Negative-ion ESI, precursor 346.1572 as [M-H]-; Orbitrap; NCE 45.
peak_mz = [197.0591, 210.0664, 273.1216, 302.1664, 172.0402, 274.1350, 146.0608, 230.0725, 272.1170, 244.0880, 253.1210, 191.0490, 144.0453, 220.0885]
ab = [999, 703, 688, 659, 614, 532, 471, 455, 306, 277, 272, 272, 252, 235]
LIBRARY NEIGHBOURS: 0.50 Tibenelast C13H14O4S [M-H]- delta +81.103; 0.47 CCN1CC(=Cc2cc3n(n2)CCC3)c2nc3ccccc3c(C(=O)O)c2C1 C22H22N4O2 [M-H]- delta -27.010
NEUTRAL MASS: 347.1645
CANDIDATE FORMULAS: C18H22FN3O3 (-0.1 ppm), C9H24F2N7O3P (-0.4 ppm), C19H26NO3P (-1.6 ppm), C12H23FN7O2P (+2.8 ppm); 25 CHNOPSFCl formulas within 5 ppm
FORMULA: C18H22FN3O3
CLASS: Quinoline carboxylic acids
SMILES: CCn1cc(C(=O)O)c(=O)c2c(N)c(F)c(NC3CCCCC3)cc21
